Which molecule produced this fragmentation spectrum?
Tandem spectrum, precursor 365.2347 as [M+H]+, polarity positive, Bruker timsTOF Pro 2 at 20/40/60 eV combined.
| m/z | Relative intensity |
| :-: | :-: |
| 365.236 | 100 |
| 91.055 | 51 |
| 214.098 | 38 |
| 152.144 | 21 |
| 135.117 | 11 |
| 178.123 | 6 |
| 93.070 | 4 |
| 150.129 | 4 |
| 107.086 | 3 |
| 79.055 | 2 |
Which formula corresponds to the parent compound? C22H28N4O
Structural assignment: Cc1cc(NC(=O)N2CC3CC4CC(C3)CC2C4)n(Cc2ccccc2)n1
